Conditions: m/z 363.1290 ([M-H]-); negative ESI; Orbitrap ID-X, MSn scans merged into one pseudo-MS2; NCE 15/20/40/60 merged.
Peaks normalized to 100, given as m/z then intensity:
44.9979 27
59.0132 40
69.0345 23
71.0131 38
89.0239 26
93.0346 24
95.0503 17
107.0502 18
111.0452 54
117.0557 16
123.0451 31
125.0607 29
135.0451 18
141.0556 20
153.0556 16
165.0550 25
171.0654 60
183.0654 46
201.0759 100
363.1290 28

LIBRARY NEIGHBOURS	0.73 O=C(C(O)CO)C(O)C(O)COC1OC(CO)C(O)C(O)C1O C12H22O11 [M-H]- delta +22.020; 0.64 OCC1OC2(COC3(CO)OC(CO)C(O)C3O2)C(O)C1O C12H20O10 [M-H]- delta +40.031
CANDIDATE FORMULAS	C9H25FN6O4S2 (0.0 ppm), C20H20N4OS (+1.4 ppm), C15H24O10 (-1.8 ppm), C16H26Cl2F4 (+4.1 ppm); 50 CHNOPSFCl formulas within 5 ppm
FORMULA	C15H24O10
NEUTRAL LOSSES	C6H10O5 (an anhydrohexose) to 201.0759, C6H12O6 (a hexose) to 183.0654
DIAGNOSTIC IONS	59.0132 = acetate or sugar cross-ring ion
CLASS	Organic oxygen compounds / Organooxygen compounds
NAME	Dihydrocatalpol
SMILES	OCC1OC(OC2OCCC3C(O)C4OC4(CO)C23)C(O)C(O)C1O
